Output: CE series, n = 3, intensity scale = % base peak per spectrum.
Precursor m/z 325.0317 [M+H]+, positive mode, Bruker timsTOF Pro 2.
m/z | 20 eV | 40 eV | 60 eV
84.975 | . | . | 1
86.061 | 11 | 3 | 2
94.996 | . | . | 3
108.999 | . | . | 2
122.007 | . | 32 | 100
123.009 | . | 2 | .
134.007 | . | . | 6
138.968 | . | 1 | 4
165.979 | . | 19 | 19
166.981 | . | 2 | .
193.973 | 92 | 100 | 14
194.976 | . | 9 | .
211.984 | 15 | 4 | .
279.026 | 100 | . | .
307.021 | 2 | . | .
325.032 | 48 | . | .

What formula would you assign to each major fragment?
279.026 C12H11N2O2S2+; 193.973 C8H4NOS2+; 165.979 C7H4NS2+; 86.061 C4H8NO+
Which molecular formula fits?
C13H12N2O4S2
2D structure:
O=C(O)C1COCCN1C(=O)c1csc(-c2cccs2)n1
